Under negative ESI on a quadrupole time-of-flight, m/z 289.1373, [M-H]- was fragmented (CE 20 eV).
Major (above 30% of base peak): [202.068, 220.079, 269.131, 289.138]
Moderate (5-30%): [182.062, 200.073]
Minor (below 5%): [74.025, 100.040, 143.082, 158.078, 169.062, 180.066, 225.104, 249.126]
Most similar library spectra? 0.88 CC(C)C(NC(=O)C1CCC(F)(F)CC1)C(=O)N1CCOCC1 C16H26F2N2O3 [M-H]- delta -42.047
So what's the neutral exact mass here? 290.1442
Possible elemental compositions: C14H24FO3P (-0.5 ppm), C13H20F2N2O3 (+1.3 ppm), C16H22N2OS (-2.4 ppm), C19H18N2O (+9.2 ppm); 22 CHNOPSFCl formulas within 10 ppm
Determine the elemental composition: C13H20F2N2O3
Assign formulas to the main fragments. 269.131 C13H18FN2O3-; 220.079 C9H12F2NO3-; 202.068 C9H10F2NO2-
Anyone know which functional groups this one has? amide, morpholine
Suggested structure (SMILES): O=C(NCC(=O)N1CCOCC1)C1CCC(F)(F)CC1
